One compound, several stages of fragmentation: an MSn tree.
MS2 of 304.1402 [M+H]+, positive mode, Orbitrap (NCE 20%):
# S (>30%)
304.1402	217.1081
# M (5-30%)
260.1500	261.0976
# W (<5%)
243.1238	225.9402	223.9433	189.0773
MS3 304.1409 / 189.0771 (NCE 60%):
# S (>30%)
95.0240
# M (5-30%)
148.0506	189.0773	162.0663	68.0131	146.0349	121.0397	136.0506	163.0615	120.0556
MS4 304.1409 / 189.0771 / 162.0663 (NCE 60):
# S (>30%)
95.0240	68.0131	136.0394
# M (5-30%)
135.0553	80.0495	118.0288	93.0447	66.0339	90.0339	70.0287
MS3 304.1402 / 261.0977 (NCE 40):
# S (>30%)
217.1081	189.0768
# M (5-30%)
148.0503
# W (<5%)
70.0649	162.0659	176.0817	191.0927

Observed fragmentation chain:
C14H18N5O3+, minus C5H9NO2 gives C9H9N4O+, minus CHN gives C8H8N3O+
C14H18N5O3+, minus C2H5N gives C12H13N4O3+
What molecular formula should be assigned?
C14H17N5O3
What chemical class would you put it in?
Organoheterocyclic compounds > Diazinanes > Piperazines
Compound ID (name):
pipemidic acid
SMILES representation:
C(=O)(O)c1cn(CC)c2nc(N3CCNCC3)ncc2c1=O
